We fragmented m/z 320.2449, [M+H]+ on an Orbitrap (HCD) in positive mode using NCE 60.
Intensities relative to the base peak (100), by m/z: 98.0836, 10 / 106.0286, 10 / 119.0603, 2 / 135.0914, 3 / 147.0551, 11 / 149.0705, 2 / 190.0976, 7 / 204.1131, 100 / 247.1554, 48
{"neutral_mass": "319.2372", "formula": "C17H29N5O", "fragments": "247.1554 C13H19N4O+, 204.1131 C11H14N3O+, 190.0976 C10H12N3O+, 147.0551 C8H7N2O+, 135.0914 C8H11N2+, 106.0286 C6H4NO+, 98.0836 C5H10N2+", "neutral_losses": "C4H11N (diethylamine) to 247.1554", "groups": "amide, tertiary amine, pyridine, piperazine", "smiles": "c1nc(N2CCN(C)CC2)ccc1C(=O)NCCN(CC)CC"}
